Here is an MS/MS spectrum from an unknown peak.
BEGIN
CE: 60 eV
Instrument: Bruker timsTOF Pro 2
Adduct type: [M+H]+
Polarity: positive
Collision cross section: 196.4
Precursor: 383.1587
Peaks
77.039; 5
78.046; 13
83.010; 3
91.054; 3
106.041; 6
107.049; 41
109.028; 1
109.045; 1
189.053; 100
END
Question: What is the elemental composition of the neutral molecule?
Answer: C19H21F3N2O3
Question: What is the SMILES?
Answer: Cc1ccoc1C(=O)N1CCN(Cc2ccc(OCC(F)(F)F)cc2)CC1
